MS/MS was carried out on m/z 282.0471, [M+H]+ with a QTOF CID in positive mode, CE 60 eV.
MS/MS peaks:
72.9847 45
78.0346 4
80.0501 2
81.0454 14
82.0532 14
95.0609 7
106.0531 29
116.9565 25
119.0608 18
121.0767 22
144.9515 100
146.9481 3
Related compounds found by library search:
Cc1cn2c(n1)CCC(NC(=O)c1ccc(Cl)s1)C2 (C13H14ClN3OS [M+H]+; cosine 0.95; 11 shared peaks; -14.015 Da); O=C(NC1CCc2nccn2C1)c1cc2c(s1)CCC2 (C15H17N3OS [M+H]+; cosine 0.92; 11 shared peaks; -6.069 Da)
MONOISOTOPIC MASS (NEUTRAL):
281.0390
Which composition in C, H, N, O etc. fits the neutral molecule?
C12H12ClN3OS
State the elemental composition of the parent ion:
C12H13ClN3OS+
Canonical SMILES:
O=C(NC1CCc2nccn2C1)c1ccc(Cl)s1
